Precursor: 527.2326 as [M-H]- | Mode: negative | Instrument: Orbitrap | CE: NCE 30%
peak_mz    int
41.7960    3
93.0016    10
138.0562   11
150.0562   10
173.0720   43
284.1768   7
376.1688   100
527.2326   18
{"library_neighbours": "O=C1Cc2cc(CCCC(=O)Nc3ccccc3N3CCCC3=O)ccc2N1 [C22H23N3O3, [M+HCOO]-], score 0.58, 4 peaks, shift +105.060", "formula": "C27H36N4O5S", "fragments": "376.1688 C19H26N3O3S-; 173.0720 C10H9N2O-; 138.0562 C7H8NO2-", "rdbe": "12", "smiles": "c1(C(=O)NCc2c(OC)cc(C)[nH]c2=O)c(C)n(C(C)C2CCN(S(=O)(=O)CC)CC2)c2ccccc12"}
